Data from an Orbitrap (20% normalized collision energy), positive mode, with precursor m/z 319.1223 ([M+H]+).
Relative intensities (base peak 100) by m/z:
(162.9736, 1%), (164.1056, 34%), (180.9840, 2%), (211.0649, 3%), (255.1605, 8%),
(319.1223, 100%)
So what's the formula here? C15H18N4O2S
MS2 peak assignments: 164.1056 C8H12N4+
Inferred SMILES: O=S(=O)(Cc1ccccc1)Nc1cnc(N2CCCC2)nc1
